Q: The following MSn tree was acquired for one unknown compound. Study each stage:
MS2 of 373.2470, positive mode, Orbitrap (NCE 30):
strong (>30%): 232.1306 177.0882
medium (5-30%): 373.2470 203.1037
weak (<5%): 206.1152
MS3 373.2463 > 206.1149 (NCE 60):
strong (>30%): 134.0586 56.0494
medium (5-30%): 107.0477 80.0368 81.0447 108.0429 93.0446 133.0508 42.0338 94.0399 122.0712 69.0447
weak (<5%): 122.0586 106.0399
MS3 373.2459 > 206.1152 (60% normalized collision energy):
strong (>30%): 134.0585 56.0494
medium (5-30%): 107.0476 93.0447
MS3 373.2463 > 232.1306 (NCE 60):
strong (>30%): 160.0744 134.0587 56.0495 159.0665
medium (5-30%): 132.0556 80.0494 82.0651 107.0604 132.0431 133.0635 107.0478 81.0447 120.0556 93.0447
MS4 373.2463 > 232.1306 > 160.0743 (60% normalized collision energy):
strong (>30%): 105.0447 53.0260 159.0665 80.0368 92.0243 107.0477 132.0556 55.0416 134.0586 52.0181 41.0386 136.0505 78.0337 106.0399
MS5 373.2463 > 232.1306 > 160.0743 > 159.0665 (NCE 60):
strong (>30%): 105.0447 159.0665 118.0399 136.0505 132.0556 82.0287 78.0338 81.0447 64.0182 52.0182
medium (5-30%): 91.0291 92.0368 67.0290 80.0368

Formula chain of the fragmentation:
C18H29N8O+ -(C10H17NO)-> C8H12N7+
C18H29N8O+ -(C10H17NO)-> C8H12N7+
C18H29N8O+ -(C8H15NO)-> C10H14N7+
State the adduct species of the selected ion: [M+H]+. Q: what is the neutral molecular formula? C18H28N8O. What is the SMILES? CC1CCC(NC(=O)CN2CCN(c3ncnc4c3nnn4C)CC2)CC1.
